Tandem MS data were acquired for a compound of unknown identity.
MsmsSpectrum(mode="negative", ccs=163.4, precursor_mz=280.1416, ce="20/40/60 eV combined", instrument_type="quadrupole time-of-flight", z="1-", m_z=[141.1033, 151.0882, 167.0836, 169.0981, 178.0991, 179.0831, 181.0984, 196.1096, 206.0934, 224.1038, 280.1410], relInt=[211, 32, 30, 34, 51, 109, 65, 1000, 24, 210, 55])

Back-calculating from [M-H]-, 280.1416 + 1.0073 yields a neutral mass of 281.1489 Da.
Mass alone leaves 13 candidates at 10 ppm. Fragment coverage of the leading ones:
C12H19N5O3 +0.3 ppm, 100%
C7H20ClN9O +3.4 ppm, 100%
C10H18F3N5O +9.0 ppm, 89%
Fragment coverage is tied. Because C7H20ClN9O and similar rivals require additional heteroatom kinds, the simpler C12H19N5O3 is chosen (+0.3 ppm; RDBE 6).
Interpreting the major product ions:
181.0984 C9H13N2O2-, loss of C3H5N3O
169.0981 C8H13N2O2-, loss of C4H5N3O
167.0836 C8H11N2O2-, loss of C4H7N3O
151.0882 C8H11N2O-, loss of C4H7N3O2
141.1033 C7H13N2O-, loss of C5H5N3O2
Pieces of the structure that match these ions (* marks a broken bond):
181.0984 *CC(=O)NC1(C(N)=O)CCCCC1
169.0981 *C(=O)NC1(C(N)=O)CCCCC1
167.0836 *C(=O)NC1(C(N)=O)CCCCC1
141.1033 *NC1(C(N)=O)CCCCC1
Result: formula C12H19N5O3, SMILES Cn1cnn(CC(=O)NC2(C(N)=O)CCCCC2)c1=O
